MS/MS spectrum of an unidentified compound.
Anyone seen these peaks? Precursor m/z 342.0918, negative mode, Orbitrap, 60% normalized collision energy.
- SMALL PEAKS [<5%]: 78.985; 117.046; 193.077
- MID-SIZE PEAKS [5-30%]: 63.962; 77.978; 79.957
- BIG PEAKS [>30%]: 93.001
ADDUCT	[M-H]-
NEUTRAL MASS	343.0991
PRECURSOR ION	C17H16N3O3S-
FRAGMENTS	93.001 C2H5O2S-, 79.957 O3S-, 78.985 CH3O2S-, 77.978 CH2O2S-, 63.962 O2S-
FORMULA	C17H17N3O3S
RDBE	11
GROUPS	amide; sulfone; benzene ring; imidazole
SMILES	CS(=O)(=O)CC(=O)NCc1ccc(-n2cnc3ccccc32)cc1
